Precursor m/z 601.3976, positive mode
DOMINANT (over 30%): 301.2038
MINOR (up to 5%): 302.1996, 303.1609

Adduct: [2M+H]+
Formula: C17H24N4O
Fragments: 301.2038 C17H25N4O+
Instrument: Bruker timsTOF Pro 2
Collision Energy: 20 eV
Ccs: 238.3
